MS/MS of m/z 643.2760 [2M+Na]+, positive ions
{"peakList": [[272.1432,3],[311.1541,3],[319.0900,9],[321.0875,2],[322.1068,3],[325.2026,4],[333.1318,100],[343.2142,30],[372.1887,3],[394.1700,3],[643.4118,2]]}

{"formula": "C17H18N4O2", "instrument": "Bruker timsTOF Pro 2", "collision_energy": "stepped 20/40/60 eV", "ccs": "248.3"}
